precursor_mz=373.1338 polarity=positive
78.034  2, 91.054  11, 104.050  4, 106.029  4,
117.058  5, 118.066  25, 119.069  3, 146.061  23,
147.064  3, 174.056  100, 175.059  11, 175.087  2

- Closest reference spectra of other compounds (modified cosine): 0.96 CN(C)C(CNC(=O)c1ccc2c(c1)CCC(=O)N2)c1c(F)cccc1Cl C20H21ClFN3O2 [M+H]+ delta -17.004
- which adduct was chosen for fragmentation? [M+H]+
- Chemical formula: C18H20N4O3S
- Exercise: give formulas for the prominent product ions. 174.056 C10H8NO2+, 146.061 C9H8NO+, 118.066 C8H8N+, 117.058 C8H7N+, 91.054 C7H7+
- Loss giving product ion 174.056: C8H13N3OS
- Telltale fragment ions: 91.054 = benzyl/tropylium
- Which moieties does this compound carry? amide; lactam; tertiary amine; benzene ring; morpholine; thiazole
- Name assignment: N-{4-[(morpholin-4-yl)methyl]-1,3-thiazol-2-yl}-2-oxo-1,2,3,4-tetrahydroquinoline-6-carboxamide
- Proposed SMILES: N(C(=O)c1ccc2c(c1)CCC(=O)N2)c1nc(CN2CCOCC2)cs1
- Instrument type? Bruker timsTOF Pro 2
- Which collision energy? 60 eV
- Collision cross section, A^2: 198.8
